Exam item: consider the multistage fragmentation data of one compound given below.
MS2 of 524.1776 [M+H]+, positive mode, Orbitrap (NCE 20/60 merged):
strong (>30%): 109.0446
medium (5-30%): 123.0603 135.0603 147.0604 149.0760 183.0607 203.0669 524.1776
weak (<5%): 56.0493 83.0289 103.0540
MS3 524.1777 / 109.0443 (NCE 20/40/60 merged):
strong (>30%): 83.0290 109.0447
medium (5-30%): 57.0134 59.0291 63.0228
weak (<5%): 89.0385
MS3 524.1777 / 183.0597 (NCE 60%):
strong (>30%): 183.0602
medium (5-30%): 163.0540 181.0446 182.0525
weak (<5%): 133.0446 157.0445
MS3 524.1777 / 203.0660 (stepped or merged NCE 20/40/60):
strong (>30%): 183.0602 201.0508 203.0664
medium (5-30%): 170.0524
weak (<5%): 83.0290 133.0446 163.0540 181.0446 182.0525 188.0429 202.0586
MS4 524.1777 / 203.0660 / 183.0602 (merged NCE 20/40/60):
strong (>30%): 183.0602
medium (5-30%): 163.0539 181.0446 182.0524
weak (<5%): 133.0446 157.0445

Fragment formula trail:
C28H28ClF5NO+, minus C21H22ClF4NO gives C7H6F+
C28H28ClF5NO+, minus C15H20ClF4NO gives C13H8F+
C28H28ClF5NO+, minus C15H19ClF3NO gives C13H9F2+, minus FH gives C13H8F+
Neutral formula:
C28H27ClF5NO
Give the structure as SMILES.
OC1(c2ccc(Cl)c(C(F)(F)F)c2)CCN(CCCC(c2ccc(F)cc2)c2ccc(F)cc2)CC1
Which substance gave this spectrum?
Penfluridol
